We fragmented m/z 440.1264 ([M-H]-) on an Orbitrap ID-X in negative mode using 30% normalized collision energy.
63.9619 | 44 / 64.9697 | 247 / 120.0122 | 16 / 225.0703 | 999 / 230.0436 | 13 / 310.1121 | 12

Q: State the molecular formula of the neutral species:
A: C20H22F3N3O3S
Q: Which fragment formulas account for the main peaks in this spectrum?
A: 225.0703 C10H13N2O2S-; 64.9697 HO2S-; 63.9619 O2S-
Q: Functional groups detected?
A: amide; aniline nitrogen; sulfonamide; benzene ring; piperazine; trifluoromethyl
Q: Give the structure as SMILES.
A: O=C(NCCS(=O)(=O)N1CCN(c2ccccc2)CC1)c1ccccc1C(F)(F)F
